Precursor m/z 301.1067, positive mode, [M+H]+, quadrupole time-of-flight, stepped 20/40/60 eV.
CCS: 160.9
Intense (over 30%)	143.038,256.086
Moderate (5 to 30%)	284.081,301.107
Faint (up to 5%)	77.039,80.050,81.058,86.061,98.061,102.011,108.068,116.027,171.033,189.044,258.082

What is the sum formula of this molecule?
C12H17ClN4O3
Give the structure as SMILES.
O1CCN(C(=O)Cn2nc(C)c(Cl)c2C)C(C(N)=O)C1
